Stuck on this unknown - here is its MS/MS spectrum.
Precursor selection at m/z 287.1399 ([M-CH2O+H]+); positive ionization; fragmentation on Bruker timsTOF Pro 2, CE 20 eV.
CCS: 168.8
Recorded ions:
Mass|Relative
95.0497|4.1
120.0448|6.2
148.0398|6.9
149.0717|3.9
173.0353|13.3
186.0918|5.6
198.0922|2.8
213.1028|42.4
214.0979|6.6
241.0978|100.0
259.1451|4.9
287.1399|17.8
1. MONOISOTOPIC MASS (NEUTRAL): 316.1423
2. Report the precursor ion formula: C16H19N2O3+
3. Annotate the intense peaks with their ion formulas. 241.0978 C14H13N2O2+; 213.1028 C13H13N2O+; 173.0353 C9H5N2O2+; 148.0398 C8H6NO2+; 120.0448 C7H6NO+
4. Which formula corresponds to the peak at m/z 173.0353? C9H5N2O2+
5. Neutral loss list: C2H6O (ethanol) to 241.0978
6. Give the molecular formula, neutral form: C17H20N2O4
7. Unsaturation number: 9
8. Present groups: benzene ring
9. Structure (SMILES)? CCOC1(c2nc(C3COc4ccccc4O3)no2)CCCC1
